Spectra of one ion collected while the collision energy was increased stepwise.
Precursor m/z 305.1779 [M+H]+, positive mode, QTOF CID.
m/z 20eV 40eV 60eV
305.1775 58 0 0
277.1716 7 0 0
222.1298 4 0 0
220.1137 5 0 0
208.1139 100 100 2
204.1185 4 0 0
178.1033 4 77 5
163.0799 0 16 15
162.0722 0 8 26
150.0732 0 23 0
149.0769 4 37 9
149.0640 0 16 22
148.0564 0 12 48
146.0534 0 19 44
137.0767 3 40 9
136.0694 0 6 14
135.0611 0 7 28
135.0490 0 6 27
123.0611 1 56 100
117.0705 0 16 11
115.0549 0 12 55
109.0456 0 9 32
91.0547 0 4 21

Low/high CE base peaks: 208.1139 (C12H15FNO+) / 123.0611 (C8H8F+).
Question: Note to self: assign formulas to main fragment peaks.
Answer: 208.1139 C12H15FNO+, 178.1033 C11H13FN+, 163.0799 C10H10FN+, 162.0722 C10H9FN+, 150.0732 C9H9FN+, 149.0769 C10H10F+, 149.0640 C9H8FN+, 148.0564 C9H7FN+
Question: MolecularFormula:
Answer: C16H21FN4O
Question: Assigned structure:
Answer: CCn1nncc1CN1CCOC(c2ccc(F)c(C)c2)C1
